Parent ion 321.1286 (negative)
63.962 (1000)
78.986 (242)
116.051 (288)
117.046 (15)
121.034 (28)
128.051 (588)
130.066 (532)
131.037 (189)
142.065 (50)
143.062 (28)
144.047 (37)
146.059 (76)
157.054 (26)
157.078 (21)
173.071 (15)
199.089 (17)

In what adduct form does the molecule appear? [M-H]-. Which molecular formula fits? C16H22N2O3S. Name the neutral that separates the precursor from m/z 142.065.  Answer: C6H13NO3S. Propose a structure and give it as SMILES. CC(C)(C)S(=O)(=O)CCNC(=O)Cc1c[nH]c2ccccc12. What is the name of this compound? 2-(1H-indol-3-yl)-N-[2-(2-methylpropane-2-sulfonyl)ethyl]acetamide. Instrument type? Bruker timsTOF Pro 2. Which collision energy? 60 eV. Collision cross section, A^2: 170.7.
